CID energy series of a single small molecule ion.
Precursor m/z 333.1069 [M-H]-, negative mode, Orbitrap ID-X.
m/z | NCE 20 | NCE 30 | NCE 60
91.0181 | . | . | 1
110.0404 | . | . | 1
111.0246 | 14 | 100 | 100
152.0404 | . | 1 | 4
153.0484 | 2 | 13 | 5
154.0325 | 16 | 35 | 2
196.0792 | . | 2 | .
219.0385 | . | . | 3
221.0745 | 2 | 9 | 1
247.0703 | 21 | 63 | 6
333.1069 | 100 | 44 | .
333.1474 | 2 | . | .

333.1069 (C17H18FN2O2S-) is most intense at low collision energy but is overtaken by 111.0246 (C6H4FO-) at high collision energy.
Determine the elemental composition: C17H19FN2O2S. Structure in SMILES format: CCC(Oc1ccc(F)cc1)C(=O)Nc1nc2c(s1)CCCC2.
